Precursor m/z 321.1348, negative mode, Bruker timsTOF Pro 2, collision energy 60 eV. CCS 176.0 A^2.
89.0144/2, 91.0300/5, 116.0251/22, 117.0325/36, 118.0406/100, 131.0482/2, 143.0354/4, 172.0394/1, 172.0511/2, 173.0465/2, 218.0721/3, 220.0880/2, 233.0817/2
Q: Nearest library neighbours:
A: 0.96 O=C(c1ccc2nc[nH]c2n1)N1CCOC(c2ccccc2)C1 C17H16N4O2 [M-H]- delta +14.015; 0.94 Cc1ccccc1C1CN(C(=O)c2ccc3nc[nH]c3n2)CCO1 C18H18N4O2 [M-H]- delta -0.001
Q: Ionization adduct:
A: [M-H]-
Q: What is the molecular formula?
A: C18H18N4O2
Q: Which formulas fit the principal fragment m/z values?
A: 143.0354 C7H3N4-, 118.0406 C6H4N3-, 116.0251 C6H2N3-
Q: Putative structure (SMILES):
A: c1cc2nc[nH]c2nc1C(=O)N1CCCOC(c2ccccc2)C1
